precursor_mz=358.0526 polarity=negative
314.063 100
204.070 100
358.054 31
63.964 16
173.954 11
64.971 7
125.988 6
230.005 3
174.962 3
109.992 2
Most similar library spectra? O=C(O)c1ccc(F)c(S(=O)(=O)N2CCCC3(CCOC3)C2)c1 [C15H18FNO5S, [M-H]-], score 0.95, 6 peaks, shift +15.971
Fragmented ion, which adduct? [M-H]-
Monoisotopic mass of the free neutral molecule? 359.0594
What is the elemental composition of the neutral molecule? C15H18ClNO5S
Structural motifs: carboxylic acid; sulfonamide; benzene ring; aryl chloride
Putative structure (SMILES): C(=O)(O)c1cc(Cl)cc(S(=O)(=O)N(CC2CCOC2)C2CC2)c1
Which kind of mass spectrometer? Bruker timsTOF Pro 2
Collision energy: 20/40/60 eV combined
Collision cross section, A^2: 181.8
